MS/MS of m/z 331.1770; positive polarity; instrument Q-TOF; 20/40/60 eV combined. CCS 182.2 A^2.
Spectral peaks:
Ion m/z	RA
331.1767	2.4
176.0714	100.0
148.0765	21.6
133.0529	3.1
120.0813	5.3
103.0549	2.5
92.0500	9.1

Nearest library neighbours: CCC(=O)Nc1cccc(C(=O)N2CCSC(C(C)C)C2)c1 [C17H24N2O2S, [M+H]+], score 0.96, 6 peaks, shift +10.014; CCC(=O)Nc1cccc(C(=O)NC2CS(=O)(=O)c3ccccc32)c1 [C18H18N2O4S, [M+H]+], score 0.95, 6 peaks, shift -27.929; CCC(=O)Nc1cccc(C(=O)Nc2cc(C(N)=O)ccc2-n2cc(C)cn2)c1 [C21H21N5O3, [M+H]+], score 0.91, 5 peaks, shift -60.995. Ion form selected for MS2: [M+H]+. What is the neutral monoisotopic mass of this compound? 330.1692. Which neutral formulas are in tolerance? C17H22N4O3 (+1.6 ppm), C14H26ClF3N2O (+3.5 ppm), C17H22F4N2 (-6.6 ppm); 39 CHNOPSFCl formulas within 10 ppm. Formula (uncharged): C17H22N4O3. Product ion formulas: 176.0714 C10H10NO2+, 148.0765 C9H10NO+, 92.0500 C6H6N+. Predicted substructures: amide, benzene ring. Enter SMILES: CCC(=O)Nc1cccc(C(=O)NC(c2nc(C)no2)C(C)C)c1.
